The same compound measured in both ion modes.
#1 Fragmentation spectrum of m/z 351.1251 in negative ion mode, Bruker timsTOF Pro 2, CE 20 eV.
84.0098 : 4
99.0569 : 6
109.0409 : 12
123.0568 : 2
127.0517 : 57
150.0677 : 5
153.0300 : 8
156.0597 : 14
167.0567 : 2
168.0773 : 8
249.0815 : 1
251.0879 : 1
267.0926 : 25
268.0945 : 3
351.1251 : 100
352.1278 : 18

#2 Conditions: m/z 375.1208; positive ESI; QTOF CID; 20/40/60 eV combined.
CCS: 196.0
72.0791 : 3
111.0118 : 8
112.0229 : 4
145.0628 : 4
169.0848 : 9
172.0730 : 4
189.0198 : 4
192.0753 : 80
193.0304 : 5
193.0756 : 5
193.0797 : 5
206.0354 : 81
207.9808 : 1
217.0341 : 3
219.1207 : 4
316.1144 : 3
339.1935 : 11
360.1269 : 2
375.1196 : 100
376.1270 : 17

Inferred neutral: 352.1324 from 351.1251 as [M-H]-; 352.1316 from 375.1208 as [M+Na]+
What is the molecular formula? C14H20N6O3S. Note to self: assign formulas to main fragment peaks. from the [M+Na]+ precursor, 206.0354 C7H9N3NaOS+; 192.0753 C7H11N3NaO2+; 189.0198 C6H6N4NaS+. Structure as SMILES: Cc1noc(C2CC(O)CN2C(=O)Nc2nnc(CC(C)C)s2)n1.
